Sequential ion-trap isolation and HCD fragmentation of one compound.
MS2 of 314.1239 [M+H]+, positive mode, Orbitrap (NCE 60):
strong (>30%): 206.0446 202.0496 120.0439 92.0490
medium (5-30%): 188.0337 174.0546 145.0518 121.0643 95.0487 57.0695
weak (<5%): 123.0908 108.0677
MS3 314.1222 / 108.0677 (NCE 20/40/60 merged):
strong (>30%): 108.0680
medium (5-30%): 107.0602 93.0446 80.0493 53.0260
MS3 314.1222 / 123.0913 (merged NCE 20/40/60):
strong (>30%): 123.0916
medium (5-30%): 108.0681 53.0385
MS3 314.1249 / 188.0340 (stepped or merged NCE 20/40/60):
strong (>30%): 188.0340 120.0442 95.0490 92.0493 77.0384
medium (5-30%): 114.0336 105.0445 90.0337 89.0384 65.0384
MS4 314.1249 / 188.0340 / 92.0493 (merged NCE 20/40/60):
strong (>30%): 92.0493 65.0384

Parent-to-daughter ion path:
C15H16N5O3+, minus C5H10N4 gives C10H6NO3+
1. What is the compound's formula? C15H15N5O3
2. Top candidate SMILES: CCCCn1c(=O)c(C(=O)c2nn[nH]n2)c(O)c2ccccc21
3. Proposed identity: 1-butyl-4-hydroxy-3-(1H-tetraazol-5-ylcarbonyl)-2(1H)-quinolinone
